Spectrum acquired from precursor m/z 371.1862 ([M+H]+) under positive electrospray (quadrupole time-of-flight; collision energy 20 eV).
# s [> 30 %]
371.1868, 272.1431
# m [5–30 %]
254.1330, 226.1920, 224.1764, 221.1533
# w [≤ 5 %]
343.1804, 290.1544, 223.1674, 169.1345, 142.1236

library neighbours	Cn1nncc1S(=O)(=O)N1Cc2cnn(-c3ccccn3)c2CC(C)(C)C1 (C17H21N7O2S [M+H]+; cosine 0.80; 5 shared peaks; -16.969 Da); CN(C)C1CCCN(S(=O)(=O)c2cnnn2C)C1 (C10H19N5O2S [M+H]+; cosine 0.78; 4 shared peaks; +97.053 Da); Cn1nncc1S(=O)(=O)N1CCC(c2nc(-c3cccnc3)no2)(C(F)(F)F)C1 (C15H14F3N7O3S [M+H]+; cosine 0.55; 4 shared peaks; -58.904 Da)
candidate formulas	C15H26N6O3S (+0.6 ppm), C20H28F2O2S (+3.0 ppm), C23H27FOS (+6.1 ppm), C13H23FN10S (-6.1 ppm), C13H25F3N6OS (+7.2 ppm); 66 CHNOPSFCl formulas within 10 ppm
formula	C15H26N6O3S
smiles	Cn1nncc1S(=O)(=O)N1CCN(CC(=O)N2CCCCCC2)CC1
